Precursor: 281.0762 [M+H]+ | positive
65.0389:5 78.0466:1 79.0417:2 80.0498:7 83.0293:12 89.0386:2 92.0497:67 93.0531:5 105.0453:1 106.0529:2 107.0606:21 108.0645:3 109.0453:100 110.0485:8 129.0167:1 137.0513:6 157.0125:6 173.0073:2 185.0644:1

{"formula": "C13H13FN2O2S", "fragments": "157.0125 C7H6FOS+; 109.0453 C7H6F+; 107.0606 C6H7N2+; 92.0497 C6H6N+; 80.0498 C5H6N+", "smiles": "Cc1cc(S(=O)(=O)NCc2ccccn2)ccc1F", "name": "4-fluoro-3-methyl-N-[(pyridin-2-yl)methyl]benzene-1-sulfonamide", "instrument": "Bruker timsTOF Pro 2", "collision_energy": "40 eV", "ccs": "161.5"}
